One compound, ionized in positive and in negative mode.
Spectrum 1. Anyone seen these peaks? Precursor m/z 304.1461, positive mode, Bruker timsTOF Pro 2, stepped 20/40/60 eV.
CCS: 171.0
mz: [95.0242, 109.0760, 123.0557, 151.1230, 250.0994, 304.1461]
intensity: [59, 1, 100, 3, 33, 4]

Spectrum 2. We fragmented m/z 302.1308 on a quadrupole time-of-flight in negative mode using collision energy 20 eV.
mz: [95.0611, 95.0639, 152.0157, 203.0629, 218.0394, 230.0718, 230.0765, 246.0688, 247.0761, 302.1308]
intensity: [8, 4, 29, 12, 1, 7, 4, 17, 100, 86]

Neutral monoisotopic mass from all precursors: 303.1388 from 304.1461 as [M+H]+, 303.1381 from 302.1308 as [M-H]-.
formula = C16H18FN3O2
fragments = from the [M-H]- precursor, 247.0761 C12H10FN3O2-; 246.0688 C12H9FN3O2-; 203.0629 C11H8FN2O-; 152.0157 C7H3FNO2-; 95.0611 C5H7N2-
smiles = CCn1cc(C(=O)Nc2ccc(F)cc2OCC2CC2)cn1
